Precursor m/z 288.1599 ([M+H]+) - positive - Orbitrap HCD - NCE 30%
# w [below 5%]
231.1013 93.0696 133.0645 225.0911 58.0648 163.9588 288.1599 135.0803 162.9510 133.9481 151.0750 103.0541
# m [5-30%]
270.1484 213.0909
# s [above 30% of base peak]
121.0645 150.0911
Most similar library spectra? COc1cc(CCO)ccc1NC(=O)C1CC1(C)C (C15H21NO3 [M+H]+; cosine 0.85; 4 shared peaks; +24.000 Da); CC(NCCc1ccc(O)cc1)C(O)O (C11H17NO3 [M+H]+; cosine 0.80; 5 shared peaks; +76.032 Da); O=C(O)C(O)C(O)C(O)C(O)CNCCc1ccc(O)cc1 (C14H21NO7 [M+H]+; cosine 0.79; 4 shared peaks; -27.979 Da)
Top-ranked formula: C17H21NO3
Fragment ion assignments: 270.1484 C17H20NO2+, 150.0911 C9H12NO+, 121.0645 C8H9O+
Which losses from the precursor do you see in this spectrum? H2O (water) to 270.1484
Into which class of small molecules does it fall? Phenethylamines
What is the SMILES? c1cc(CCNC(C)C(O)c2ccc(O)cc2)ccc1O
Which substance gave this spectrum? ritodrine
